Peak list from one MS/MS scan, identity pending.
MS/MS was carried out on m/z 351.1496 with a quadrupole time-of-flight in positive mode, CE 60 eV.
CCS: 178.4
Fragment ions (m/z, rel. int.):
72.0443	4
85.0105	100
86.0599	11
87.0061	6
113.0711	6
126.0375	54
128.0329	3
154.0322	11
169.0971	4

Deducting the [M+H]+ adduct from the precursor gives 351.1496 - 1.0073 = 350.1423 Da.
formula_candidates=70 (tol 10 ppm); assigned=C16H22N4O3S; error=+3.0 ppm; rdbe=8
Fragment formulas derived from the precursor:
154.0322 C7H8NOS+, loss of C9H15N3O2
126.0375 C6H8NS+, loss of C10H15N3O3
113.0711 C5H9N2O+, loss of C11H14N2O2S
86.0599 C4H8NO+, loss of C12H15N3O2S
72.0443 C3H6NO+, loss of C13H17N3O2S
Substructures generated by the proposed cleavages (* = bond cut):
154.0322 *C(=O)Cc1nc(C)sc1C
126.0375 *Cc1nc(C)sc1C
113.0711 *c1nnc(C(C)C)o1
86.0599 *C1CN(*)CCO1
It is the C16H22N4O3S compound drawn as s1c(C)nc(CC(=O)N2CCOC(c3nnc(C(C)C)o3)C2)c1C.
